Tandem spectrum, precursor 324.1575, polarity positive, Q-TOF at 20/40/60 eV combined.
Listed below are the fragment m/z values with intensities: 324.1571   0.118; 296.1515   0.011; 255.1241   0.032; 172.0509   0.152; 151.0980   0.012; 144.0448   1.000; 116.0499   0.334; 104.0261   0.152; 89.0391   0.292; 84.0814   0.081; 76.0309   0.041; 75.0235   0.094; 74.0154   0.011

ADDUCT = [M+H]+
NEUTRAL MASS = 323.1495
PRECURSOR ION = C16H18N7O+
FRAGMENTS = 144.0448 C9H6NO+, 116.0499 C8H6N+, 89.0391 C7H5+
FORMULA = C16H17N7O
SMILES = n1c[nH]c(C2CCCCN2C(=O)c2ccc(-n3ccnn3)cc2)n1
NAME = 1-[4-(1H-1,2,3-triazol-1-yl)benzoyl]-2-(4H-1,2,4-triazol-3-yl)piperidine
